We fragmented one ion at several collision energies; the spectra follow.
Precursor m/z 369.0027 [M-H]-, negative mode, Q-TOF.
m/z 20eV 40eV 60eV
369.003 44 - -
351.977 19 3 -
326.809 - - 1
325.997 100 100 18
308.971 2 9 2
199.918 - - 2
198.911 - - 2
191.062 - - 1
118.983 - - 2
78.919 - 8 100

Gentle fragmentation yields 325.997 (C12H13BrN3OS-) as the main ion, while stronger fragmentation makes 78.919 (Br-) the main ion.
Fragments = 351.977 C13H11BrN3O2S-, 325.997 C12H13BrN3OS-, 78.919 Br-
Formula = C13H15BrN4O2S
Smiles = NC(=O)NC1CCN(C(=O)c2cc3cc(Br)sc3[nH]2)CC1
Name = (1-{2-bromo-6H-thieno[2,3-b]pyrrole-5-carbonyl}piperidin-4-yl)urea
